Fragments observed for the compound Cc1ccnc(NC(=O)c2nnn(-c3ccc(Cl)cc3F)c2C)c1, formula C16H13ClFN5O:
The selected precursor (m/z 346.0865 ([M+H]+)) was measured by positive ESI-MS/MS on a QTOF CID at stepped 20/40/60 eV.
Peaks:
92.0501,208;
128.9911,159 = C6H3ClF+;
135.0547,280 = C7H7N2O+;
145.0772,160;
146.0846,122;
149.0717,184;
170.0177,999;
173.0720,139;
182.0178,293;
210.0200,135;
318.0810,815;
346.0874,332 = C16H14ClFN5O+
CCS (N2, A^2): 181.6
